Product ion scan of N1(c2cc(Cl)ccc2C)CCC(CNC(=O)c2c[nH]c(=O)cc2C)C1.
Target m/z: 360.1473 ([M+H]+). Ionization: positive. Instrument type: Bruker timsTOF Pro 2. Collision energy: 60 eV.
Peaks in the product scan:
```text
68.050  0.04 C4H6N+
80.050  0.19 C5H6N+
81.034  0.08 C5H5O+
90.034  0.03 C6H4N+
93.034  0.02 C6H5O+
108.045  0.17 C6H6NO+
117.058  0.05 C8H7N+
118.029  0.08 C7H4NO+
125.016  0.04 C7H6Cl+
136.040  1.00 C7H6NO2+
144.081  0.03 C10H10N+
152.027  0.04 C8H7ClN+
154.042  0.11 C8H9ClN+
166.043  0.02 C9H9ClN+
180.058  0.03 C10H11ClN+
208.089  0.11 C12H15ClN+
```
Collision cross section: 188.5
